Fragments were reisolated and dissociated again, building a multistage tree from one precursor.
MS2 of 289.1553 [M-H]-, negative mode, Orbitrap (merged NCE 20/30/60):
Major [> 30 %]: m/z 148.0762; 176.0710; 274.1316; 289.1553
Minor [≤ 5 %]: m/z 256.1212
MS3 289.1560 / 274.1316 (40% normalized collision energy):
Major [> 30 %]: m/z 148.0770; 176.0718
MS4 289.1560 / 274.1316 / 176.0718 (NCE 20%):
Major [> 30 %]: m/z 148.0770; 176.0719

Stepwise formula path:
C16H21N2O3-, minus CH3 gives C15H18N2O3-, minus C5H8NO gives C10H10NO2-
Q: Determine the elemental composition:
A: C16H22N2O3
Q: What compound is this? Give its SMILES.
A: N1C(=O)CCCC1C(=O)Nc1c(C)cc(OC)c(C)c1C
